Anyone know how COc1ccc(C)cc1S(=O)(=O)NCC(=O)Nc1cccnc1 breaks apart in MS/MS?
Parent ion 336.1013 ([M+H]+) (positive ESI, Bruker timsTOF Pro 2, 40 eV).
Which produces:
77.0393 (0.23) 91.0548 (1.00) 93.0705 (0.32) 95.0610 (0.29)
103.0553 (0.04) 105.0453 (0.04) 107.0610 (0.11) 109.0653 (0.12)
121.0400 (0.33) 137.0601 (0.18) 185.0271 (0.23)
Ion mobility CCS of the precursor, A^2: 184.3
